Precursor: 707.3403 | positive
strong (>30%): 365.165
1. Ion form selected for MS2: [2M+Na]+
2. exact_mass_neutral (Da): 342.1744
3. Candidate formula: C20H23FN2O2
4. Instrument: Bruker timsTOF Pro 2
5. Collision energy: stepped 20/40/60 eV
6. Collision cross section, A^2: 283.0
